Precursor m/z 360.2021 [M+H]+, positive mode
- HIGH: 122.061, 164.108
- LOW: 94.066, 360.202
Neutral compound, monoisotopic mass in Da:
359.1957
Anyone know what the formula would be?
C18H25N5O3
Top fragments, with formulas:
164.108 C10H14NO+, 122.061 C7H8NO+
Elucidated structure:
Cc1cc(C(=O)N2CC3COCC3(c3nnc(N)o3)C2)c(C)n1C(C)C
MS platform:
Bruker timsTOF Pro 2
Which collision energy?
20/40/60 eV combined
CCS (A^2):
188.6
